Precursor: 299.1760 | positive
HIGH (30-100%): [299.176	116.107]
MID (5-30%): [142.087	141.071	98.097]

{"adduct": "[M+H]+", "candidate_formulas": "C18H22N2O2 (+2.0 ppm), C15H26ClF3 (+4.1 ppm), C11H27FN4S2 (+8.7 ppm), C15H26N2O2S (-9.3 ppm); 24 CHNOPSFCl formulas within 10 ppm", "formula": "C18H22N2O2", "groups": "alcohol; urea; benzene ring; piperidine", "smiles": "O=C(NCc1ccc2ccccc2c1)N1CCCC(CO)C1", "instrument": "Bruker timsTOF Pro 2", "collision_energy": "20 eV", "ccs": "172.8"}
